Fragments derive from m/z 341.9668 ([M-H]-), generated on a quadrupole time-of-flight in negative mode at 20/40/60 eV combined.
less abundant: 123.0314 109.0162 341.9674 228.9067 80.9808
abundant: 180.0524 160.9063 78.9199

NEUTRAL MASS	342.9739
FRAGMENTS	180.0524 C6H6N5O2-, 160.9063 C4H2BrS-, 123.0314 C4H3N4O-, 109.0162 C3HN4O-, 80.9808 C4HS-, 78.9199 Br-
DIAGNOSTIC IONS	78.9199 = bromide
FORMULA	C10H10BrN5O2S
SMILES	CNC(=O)Cn1cnc(NC(=O)c2ccc(Br)s2)n1
